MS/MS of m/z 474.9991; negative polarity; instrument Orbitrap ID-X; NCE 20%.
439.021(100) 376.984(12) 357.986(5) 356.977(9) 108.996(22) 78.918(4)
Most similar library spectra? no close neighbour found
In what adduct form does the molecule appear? [M+Cl]-
Which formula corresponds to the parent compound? C17H15BrF2N4O3
What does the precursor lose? ClH (hydrogen chloride) to 439.021
Name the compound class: Benzenoids > Benzene and substituted derivatives > Benzoic acids and derivatives
Name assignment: Binimetinib
Tentative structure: Cn1cnc2c(F)c(Nc3ccc(Br)cc3F)c(C(=O)NOCCO)cc21
